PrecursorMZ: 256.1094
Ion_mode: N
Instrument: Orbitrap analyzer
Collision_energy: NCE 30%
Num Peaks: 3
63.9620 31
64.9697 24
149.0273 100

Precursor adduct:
[M-H]-
If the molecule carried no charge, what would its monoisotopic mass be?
257.1164
Candidate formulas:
C14H15N3O2 (+1.0 ppm), C7H15N9S (-1.7 ppm), C11H19ClF3N (+3.4 ppm); 8 CHNOPSFCl formulas within 5 ppm
Formula:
C14H15N3O2
Best-matching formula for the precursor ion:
C14H14N3O2-
